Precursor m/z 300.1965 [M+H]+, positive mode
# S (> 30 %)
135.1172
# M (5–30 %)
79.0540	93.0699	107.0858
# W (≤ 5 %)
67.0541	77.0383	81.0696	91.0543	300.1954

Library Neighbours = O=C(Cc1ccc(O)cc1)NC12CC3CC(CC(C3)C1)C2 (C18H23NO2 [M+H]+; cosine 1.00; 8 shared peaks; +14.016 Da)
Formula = C19H25NO2
Groups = amide; methoxy; benzene ring
Smiles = COc1ccccc1CC(=O)NC12CC3CC(CC(C3)C1)C2
Instrument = Bruker timsTOF Pro 2
Collision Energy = 40 eV
Ccs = 176.1
